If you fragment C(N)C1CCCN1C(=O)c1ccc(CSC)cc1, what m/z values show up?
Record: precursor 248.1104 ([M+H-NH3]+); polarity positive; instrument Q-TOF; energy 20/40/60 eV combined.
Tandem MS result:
89.0391 (21), 90.0469 (73), 91.0545 (3), 118.0417 (76), 201.1153 (80), 248.1103 (100)
Ion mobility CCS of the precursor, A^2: 157.7
